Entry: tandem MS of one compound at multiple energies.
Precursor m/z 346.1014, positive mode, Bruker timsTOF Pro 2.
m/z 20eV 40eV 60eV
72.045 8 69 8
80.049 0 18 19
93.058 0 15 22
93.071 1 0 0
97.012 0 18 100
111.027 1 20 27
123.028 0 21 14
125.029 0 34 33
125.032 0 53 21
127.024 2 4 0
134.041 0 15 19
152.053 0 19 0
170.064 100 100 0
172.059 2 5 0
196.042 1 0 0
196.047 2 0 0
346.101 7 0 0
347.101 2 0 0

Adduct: [M+H]+
Fragments: 170.064 C8H12NOS+, 152.053 C8H10NS+, 134.041 C8H5FN+, 125.029 C6H7NS+, 72.045 C3H6NO+
Formula: C17H16FN3O2S
Smiles: N#Cc1ccc(F)c(CNC(=O)N2CCOC(c3ccsc3)C2)c1
